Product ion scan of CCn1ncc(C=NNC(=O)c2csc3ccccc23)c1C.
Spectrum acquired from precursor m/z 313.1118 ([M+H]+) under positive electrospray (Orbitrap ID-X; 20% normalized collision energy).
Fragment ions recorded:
S (30-100%): 136.0869 [C7H10N3+] 161.0055 [C9H5OS+] 313.1121 [C16H17N4OS+] | M (5-30%): 111.0915 [C6H11N2+] 179.0928 [C8H11N4O+] | W (0-5%): 178.0323 [C9H8NOS+]
